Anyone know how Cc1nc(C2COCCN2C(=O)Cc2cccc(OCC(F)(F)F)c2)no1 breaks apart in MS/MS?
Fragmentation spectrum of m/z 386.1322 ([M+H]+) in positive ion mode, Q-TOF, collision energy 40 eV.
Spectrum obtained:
INTENSE (30-100%) | 86.0605 [C4H8NO+], 189.0531 [C9H8F3O+]
FAINT (0-5%) | 91.0545 [C7H7+], 128.0820 [C5H10N3O+], 170.0930
